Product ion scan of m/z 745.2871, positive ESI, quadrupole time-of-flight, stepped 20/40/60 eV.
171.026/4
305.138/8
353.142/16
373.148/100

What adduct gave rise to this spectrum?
[2M+H]+
Neutral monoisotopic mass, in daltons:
372.1398
Molecular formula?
C19H18F2N4O2
